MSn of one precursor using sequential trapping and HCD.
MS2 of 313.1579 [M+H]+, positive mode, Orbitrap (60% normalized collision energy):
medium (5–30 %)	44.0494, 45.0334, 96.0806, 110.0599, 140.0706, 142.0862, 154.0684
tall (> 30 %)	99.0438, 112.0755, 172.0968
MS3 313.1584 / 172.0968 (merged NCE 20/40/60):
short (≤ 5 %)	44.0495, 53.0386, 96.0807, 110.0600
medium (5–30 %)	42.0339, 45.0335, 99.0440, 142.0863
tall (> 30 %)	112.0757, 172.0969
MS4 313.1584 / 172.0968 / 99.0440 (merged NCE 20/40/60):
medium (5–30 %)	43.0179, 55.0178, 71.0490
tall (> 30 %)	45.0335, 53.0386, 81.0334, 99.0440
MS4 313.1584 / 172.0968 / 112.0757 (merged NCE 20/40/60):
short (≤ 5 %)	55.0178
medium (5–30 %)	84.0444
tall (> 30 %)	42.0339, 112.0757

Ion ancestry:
C15H25N2O3S+, minus C7H11NS gives C8H14NO3+, minus C3H7NO gives C5H7O2+
C15H25N2O3S+, minus C7H11NS gives C8H14NO3+, minus C2H4O2 gives C6H10NO+
formula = C15H24N2O3S
smiles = COC1(C(=O)O)CCN(Cc2nc(C(C)(C)C)cs2)CC1
